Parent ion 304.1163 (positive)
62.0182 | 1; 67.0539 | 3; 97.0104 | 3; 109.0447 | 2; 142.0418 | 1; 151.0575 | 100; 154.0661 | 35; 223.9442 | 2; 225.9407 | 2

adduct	[M+H]+
neutral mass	303.1093
formula	C17H18FNOS
precursor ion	C17H19FNOS+
smiles	O=C(Cc1ccc(F)cc1)NC1(c2cccs2)CCCC1
instrument	Orbitrap ID-X
collision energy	20% (normalized)
